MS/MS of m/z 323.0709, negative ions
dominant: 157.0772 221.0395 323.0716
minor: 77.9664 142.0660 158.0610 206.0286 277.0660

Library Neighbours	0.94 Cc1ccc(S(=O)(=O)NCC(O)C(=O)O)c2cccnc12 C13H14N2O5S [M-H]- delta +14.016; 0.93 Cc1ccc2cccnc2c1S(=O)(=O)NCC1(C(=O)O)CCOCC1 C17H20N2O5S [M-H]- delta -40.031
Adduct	[M-H]-
Neutral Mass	324.0780
Formula	C14H16N2O5S
Smiles	Cc1cnc2c(S(=O)(=O)NCC(C)(O)C(=O)O)cccc2c1
Name	2-hydroxy-2-methyl-3-(3-methylquinoline-8-sulfonamido)propanoic acid
Instrument	Bruker timsTOF Pro 2
Collision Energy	stepped 20/40/60 eV
Ccs	169.5
